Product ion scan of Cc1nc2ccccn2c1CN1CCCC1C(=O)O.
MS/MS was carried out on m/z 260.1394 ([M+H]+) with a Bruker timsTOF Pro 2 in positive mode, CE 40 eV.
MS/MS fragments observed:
     mass Intensity       Ion
=============================
  70.0653     0.102    C4H8N+
 100.0759     0.279  C5H10NO+
 128.0706     0.133 C6H10NO2+
 133.0764     1.000   C8H9N2+
 145.0763     0.303   C9H9N2+
